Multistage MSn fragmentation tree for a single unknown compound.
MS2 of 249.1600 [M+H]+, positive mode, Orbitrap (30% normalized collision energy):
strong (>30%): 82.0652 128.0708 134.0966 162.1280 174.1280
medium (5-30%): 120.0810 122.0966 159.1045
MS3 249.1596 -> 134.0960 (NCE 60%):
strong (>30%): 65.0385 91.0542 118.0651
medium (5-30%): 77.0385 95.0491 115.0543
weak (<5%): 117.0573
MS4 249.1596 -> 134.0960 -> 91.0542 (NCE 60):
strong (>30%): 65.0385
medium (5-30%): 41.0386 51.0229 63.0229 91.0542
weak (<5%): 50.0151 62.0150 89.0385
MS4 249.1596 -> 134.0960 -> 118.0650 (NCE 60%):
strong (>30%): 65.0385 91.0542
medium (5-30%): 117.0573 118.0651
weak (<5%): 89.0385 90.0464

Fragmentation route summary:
C14H21N2O2+ -(C5H9NO2)-> C9H12N+ -(C2H5N)-> C7H7+
C14H21N2O2+ -(C5H9NO2)-> C9H12N+ -(CH4)-> C8H8N+
1. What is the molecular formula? C14H20N2O2
2. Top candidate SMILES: CCC1CN(C)c2ccccc2CN1CC(=O)O
